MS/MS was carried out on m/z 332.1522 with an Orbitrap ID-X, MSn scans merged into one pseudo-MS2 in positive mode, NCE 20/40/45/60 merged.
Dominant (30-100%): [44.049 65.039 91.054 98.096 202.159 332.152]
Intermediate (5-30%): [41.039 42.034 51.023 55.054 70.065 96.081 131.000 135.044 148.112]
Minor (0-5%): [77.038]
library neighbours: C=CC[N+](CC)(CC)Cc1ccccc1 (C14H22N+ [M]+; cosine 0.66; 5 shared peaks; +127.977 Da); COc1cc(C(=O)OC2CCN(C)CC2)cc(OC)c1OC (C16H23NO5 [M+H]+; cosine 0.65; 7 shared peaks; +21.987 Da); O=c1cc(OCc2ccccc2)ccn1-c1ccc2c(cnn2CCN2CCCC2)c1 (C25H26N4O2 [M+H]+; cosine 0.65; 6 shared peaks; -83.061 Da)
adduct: [M+H]+
neutral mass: 331.1451
candidate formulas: C18H22ClN3O (-0.7 ppm), C11H21F4N5S (-1.4 ppm), C10H24Cl2FN7 (-1.5 ppm), C13H22ClF4N3 (+3.3 ppm), C19H17N5O (+4.9 ppm); 19 CHNOPSFCl formulas within 5 ppm
formula: C18H22ClN3O
precursor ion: C18H23ClN3O+
fragments: 202.159 C14H20N+, 98.096 C6H12N+, 91.054 C7H7+, 70.065 C4H8N+, 65.039 C5H5+, 55.054 C4H7+, 44.049 C2H6N+, 42.034 C2H4N+
diagnostic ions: 91.054 = benzyl/tropylium
smiles: Clc1cnc(OC2CCN(CCCc3ccccc3)CC2)nc1
